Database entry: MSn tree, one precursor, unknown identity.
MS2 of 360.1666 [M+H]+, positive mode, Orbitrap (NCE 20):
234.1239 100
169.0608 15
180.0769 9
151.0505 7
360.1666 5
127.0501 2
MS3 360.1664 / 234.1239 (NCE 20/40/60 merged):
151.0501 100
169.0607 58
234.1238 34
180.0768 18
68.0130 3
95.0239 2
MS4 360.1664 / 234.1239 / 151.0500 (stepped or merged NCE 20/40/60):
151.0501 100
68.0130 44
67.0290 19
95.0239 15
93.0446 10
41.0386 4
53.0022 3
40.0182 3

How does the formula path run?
C17H22N5O4+, minus C5H6N2O2 gives C12H16N3O2+, minus C5H9N gives C7H7N2O2+
{"formula": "C17H21N5O4", "smiles": "COc1cnc(OC2CCN(C(=O)c3cc4n(n3)CCCO4)CC2)nc1"}
